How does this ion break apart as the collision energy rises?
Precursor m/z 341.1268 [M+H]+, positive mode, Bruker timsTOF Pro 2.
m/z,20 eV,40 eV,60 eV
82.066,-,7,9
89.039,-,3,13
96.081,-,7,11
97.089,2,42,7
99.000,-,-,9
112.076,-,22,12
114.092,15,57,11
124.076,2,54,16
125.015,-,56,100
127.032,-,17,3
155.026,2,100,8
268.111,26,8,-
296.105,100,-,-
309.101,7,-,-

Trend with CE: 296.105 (C15H19ClNO3+) dominant early, 125.015 (C7H6Cl+) dominant late.
Question: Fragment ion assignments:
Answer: 296.105 C15H19ClNO3+; 268.111 C14H19ClNO2+; 155.026 C8H8ClO+; 127.032 C7H8Cl+; 125.015 C7H6Cl+; 124.076 C7H10NO+; 114.092 C6H12NO+; 112.076 C6H10NO+
Question: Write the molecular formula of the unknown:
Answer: C16H21ClN2O4
Question: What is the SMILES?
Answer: C1CN(C(=O)COc2ccc(Cl)cc2C)C(COC)(C(N)=O)C1
